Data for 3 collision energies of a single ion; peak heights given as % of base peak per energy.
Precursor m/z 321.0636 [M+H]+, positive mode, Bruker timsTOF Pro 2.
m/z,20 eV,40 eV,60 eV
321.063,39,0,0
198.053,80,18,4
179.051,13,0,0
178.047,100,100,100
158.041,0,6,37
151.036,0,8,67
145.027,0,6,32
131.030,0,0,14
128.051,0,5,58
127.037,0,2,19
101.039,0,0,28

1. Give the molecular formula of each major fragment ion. 145.027 C7H4F3+
2. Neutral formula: C11H11F3N4O2S
3. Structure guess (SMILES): CS(=O)(=O)NCc1cn(-c2ccccc2C(F)(F)F)nn1
